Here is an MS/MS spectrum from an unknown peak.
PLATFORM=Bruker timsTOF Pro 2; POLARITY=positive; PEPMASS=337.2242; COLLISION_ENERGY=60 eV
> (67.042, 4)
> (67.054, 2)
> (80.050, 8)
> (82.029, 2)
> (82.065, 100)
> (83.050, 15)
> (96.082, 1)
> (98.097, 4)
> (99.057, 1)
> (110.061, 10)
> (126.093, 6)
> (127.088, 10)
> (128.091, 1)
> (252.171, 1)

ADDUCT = [M+H]+
FORMULA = C17H28N4O3
SMILES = CCC(N)C(=O)N1CCC(Cc2nc(C3CCOCC3)no2)CC1
NAME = (2S)-2-amino-1-(4-{[3-(oxan-4-yl)-1,2,4-oxadiazol-5-yl]methyl}piperidin-1-yl)butan-1-one
